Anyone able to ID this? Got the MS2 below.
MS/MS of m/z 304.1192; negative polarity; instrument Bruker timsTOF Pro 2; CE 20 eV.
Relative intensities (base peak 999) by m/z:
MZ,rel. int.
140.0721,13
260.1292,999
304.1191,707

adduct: [M-H]-
formula: C16H19NO5
smiles: O(C)Cc1cc(NC(=O)C2CC3CCC2O3)cc(C(=O)O)c1
